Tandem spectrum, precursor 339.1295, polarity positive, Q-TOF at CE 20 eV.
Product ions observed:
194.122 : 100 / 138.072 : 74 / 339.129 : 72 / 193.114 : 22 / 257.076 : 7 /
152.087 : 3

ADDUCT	[M+H]+
NEUTRAL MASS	338.1213
FRAGMENTS	257.076 C11H14FN2O2S+; 193.114 C11H14FN2+; 152.087 C9H11FN+; 138.072 C8H9FN+
FORMULA	C15H19FN4O2S
RDBE	8
GROUPS	aniline nitrogen, sulfonamide, benzene ring, piperazine, pyrazole, aryl fluoride
SMILES	CC1CN(c2cccc(F)c2)CCN1S(=O)(=O)c1cnn(C)c1
